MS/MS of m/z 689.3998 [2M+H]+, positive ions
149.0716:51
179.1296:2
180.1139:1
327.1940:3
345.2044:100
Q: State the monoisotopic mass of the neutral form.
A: 344.1961
Q: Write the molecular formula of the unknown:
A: C17H24N6O2
Q: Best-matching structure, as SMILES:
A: CN(C)c1ccc(C(=O)NCC2CC(c3nncn3C)CC2O)cn1
Q: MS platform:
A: Bruker timsTOF Pro 2
Q: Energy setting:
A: 20/40/60 eV combined
Q: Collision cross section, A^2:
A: 252.3
